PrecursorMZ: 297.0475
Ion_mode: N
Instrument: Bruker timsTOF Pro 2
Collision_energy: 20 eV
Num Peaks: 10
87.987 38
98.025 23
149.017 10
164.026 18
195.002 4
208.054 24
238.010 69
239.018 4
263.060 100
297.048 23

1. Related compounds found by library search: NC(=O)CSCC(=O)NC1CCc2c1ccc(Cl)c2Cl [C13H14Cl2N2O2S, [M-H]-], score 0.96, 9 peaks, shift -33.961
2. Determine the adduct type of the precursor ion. [M-H]-
3. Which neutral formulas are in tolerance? C10H18O6S2 (+1.0 ppm), C13H15ClN2O2S (+1.7 ppm), C8H10ClF3N6O (-3.0 ppm), C11H6N8O3 (-5.1 ppm), C10H10F4N2O4 (-9.7 ppm); 64 CHNOPSFCl formulas within 10 ppm
4. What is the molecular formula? C13H15ClN2O2S
5. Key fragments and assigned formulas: 238.010 C11H9ClNOS-; 208.054 C11H11ClNO-; 164.026 C9H7ClN-; 149.017 C9H6Cl-; 87.987 C2H2NOS-
6. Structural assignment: NC(=O)CSCC(=O)NC1CCc2cc(Cl)ccc21
7. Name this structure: 2-({[(5-chloro-2,3-dihydro-1H-inden-1-yl)carbamoyl]methyl}sulfanyl)acetamide
